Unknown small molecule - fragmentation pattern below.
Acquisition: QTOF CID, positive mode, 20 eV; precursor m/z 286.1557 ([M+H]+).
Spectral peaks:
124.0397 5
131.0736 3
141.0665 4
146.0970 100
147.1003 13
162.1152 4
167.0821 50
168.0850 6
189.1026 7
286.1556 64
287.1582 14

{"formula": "C16H19N3O2", "smiles": "Cc1nc(C)c(C(=O)N2CCN(C)c3ccccc3C2)o1", "name": "4-(2,4-dimethyl-1,3-oxazole-5-carbonyl)-1-methyl-2,3,4,5-tetrahydro-1H-1,4-benzodiazepine"}
